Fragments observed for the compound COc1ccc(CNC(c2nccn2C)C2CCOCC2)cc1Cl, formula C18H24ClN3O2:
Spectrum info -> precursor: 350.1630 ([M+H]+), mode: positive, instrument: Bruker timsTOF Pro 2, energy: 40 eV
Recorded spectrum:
abundant, 30-100% at m/z 149.1080, 155.0265, 161.1081, 179.1186.
less abundant, 5-30% at m/z 83.0615, 95.0615, 96.0690, 147.0923.
CCS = 179.2
